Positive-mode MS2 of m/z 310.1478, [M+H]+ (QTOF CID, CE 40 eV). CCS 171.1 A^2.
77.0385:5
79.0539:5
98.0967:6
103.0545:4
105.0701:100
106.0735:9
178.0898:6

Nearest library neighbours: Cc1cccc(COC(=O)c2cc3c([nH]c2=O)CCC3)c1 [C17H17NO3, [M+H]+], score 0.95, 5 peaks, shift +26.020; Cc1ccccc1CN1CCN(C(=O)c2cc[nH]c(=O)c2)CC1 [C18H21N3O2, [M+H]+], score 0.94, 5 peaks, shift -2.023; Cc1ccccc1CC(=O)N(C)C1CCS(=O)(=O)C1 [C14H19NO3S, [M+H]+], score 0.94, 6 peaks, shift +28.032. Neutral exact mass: 309.1399. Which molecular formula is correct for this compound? C16H23NO3S. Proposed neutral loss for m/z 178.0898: C9H8O. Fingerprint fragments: 77.0385 = phenyl. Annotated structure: CCCN(C(=O)Cc1ccccc1C)C1CCS(=O)(=O)C1. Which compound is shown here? N-(1,1-dioxo-1lambda6-thiolan-3-yl)-2-(2-methylphenyl)-N-propylacetamide.
